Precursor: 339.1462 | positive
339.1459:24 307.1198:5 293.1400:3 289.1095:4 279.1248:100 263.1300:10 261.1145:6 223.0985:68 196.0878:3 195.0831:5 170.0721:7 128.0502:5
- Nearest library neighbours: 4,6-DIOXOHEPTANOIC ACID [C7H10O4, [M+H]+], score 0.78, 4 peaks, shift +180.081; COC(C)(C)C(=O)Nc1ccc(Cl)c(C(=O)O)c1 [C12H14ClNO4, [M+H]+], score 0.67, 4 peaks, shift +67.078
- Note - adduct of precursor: [M+H]+
- Molecular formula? C18H18N4O3
- Identify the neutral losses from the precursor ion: CH4O (methanol) to 307.1198
- Assigned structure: O=C(O)C1(OC)CCN(c2cc(-c3ccccc3)nc3ccnn23)C1
- Instrument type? Bruker timsTOF Pro 2
- CE: 40 eV
